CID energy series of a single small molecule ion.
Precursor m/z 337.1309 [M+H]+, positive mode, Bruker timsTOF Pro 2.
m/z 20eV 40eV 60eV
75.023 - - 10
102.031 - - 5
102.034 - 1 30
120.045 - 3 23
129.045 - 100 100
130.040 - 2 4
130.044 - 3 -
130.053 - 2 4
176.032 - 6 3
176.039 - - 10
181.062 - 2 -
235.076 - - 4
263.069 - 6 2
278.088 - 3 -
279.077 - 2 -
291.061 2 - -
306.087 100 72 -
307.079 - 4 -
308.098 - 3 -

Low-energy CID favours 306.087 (C17H12N3O3+), whereas high-energy CID favours 129.045 (C8H5N2+).
{"fragments": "306.087 C17H12N3O3+, 129.045 C8H5N2+, 120.045 C7H6NO+, 102.034 C7H4N+", "formula": "C18H16N4O3", "smiles": "CNC(=O)c1cc(OC)ccc1NC(=O)c1cnc2ccccc2n1", "name": "N-[4-methoxy-2-(methylcarbamoyl)phenyl]quinoxaline-2-carboxamide"}
